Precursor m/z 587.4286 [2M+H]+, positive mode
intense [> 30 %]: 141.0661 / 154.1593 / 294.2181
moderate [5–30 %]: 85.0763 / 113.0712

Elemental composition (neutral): C16H27N3O2. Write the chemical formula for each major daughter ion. 294.2181 C16H28N3O2+, 154.1593 C10H20N+, 141.0661 C6H9N2O2+, 113.0712 C5H9N2O+, 85.0763 C4H9N2+. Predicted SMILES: O=C(CN1CCNCC1=O)N1CCC(C2CCCC2)CC1. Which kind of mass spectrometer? Bruker timsTOF Pro 2. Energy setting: 20/40/60 eV combined. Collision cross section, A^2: 265.4.
